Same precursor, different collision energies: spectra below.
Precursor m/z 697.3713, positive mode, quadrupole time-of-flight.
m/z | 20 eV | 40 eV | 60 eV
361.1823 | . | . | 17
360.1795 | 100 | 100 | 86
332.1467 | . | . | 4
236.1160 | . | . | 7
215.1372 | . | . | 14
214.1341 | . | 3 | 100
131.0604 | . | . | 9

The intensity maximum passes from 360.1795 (C19H23N5NaO+) at low energy to 214.1341 (C13H16N3+) at high energy.
How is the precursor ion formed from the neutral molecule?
[2M+Na]+
Fragment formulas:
360.1795 C19H23N5NaO+; 214.1341 C13H16N3+
Which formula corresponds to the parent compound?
C19H23N5O
Resolved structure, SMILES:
c1ccn2cc(CN3CCCCC3c3nnc(C4CCC4)o3)nc2c1
